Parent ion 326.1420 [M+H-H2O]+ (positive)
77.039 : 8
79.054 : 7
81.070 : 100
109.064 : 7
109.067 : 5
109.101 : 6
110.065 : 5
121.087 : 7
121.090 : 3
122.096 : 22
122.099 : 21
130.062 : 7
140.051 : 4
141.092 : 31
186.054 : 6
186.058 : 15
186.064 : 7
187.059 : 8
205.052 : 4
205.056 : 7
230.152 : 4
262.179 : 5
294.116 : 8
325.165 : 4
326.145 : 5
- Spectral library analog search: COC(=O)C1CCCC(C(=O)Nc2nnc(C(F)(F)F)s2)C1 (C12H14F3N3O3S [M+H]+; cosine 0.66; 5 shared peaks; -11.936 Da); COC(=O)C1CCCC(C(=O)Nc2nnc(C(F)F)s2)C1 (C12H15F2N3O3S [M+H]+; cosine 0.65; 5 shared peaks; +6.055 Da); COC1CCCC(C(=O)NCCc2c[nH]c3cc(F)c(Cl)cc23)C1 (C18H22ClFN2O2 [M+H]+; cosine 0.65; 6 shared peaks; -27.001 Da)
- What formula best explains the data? C16H25NO5S
- Annotate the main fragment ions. 141.092 C8H13O2+; 122.096 C8H12N+; 81.070 C6H9+
- Loss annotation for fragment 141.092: C8H11NO2S
- Output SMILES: C1C2CC3CC2C(C3O)N1S(=O)(=O)C1CCCCC1C(=O)OC
- Instrument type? Bruker timsTOF Pro 2
- Which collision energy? stepped 20/40/60 eV
- Collision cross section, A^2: 166.6
